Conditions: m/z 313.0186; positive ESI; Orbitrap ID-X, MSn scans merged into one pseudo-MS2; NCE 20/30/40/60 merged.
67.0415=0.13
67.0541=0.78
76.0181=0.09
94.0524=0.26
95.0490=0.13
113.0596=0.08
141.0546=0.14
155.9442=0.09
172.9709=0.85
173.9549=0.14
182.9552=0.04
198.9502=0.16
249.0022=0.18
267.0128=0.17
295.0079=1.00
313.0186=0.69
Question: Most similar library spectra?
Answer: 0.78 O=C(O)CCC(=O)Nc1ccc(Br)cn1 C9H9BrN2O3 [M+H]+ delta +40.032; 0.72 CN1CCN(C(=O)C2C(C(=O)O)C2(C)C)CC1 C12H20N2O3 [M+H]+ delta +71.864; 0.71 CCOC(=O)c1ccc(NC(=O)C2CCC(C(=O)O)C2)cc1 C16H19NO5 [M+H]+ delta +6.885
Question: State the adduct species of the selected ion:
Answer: [M+H]+
Question: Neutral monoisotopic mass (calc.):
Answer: 312.0110
Question: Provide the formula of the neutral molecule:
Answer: C12H13BrN2O3
Question: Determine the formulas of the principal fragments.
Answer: 295.0079 C12H12BrN2O2+; 249.0022 C11H10BrN2+; 172.9709 C5H6BrN2+; 94.0524 C5H6N2+; 67.0541 C5H7+
Question: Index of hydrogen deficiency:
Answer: 7
Question: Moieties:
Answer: carboxylic acid; amide; pyridine; aryl bromide
Question: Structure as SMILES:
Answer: O=C(O)C1CCC(C(=O)Nc2ccc(Br)cn2)C1
